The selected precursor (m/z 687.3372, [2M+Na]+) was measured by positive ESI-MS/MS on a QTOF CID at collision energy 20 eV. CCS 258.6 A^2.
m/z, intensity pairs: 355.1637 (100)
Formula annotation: C18H24N2O4
Major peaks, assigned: 355.1637 C18H24N2NaO4+
